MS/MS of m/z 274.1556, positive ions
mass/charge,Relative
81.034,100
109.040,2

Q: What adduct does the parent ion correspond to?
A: [M+H]+
Q: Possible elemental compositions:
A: C15H19N3O2 (+2.2 ppm), C12H23ClF3N (+4.4 ppm), C10H20ClN7 (+5.3 ppm), C9H21F2N3O4 (-6.2 ppm); 12 CHNOPSFCl formulas within 10 ppm
Q: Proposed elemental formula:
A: C15H19N3O2
Q: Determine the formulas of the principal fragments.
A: 81.034 C5H5O+
Q: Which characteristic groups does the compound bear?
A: amide; furan; pyrazole
Q: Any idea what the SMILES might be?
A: Cc1cc(C(=O)N(Cc2ccco2)C2CCCC2)[nH]n1
Q: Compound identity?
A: N-cyclopentyl-N-[(furan-2-yl)methyl]-3-methyl-1H-pyrazole-5-carboxamide
Q: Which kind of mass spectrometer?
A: Bruker timsTOF Pro 2
Q: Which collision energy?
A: 20/40/60 eV combined
Q: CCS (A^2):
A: 169.6
